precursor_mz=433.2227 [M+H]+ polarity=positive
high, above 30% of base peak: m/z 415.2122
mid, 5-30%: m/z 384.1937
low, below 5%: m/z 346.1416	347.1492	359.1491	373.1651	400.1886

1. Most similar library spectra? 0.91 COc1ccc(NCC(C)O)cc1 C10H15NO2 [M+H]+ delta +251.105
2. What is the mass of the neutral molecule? 432.2148
3. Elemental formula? C24H32O7
4. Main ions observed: 415.2122 C24H31O6+, 384.1937 C23H28O5+, 373.1651 C21H25O6+, 359.1491 C20H23O6+, 346.1416 C19H22O6+
5. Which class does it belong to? Tannins / Hydrolyzable tannins
6. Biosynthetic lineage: Shikimates and Phenylpropanoids / Lignans / Dibenzocyclooctadienes lignans
7. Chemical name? Schisandrin
8. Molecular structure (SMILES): COc1cc2c(c(OC)c1OC)-c1c(cc(OC)c(OC)c1OC)CC(C)(O)C(C)C2
9. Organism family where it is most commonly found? Schisandraceae
10. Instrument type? Orbitrap ID-X
11. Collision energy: NCE 15
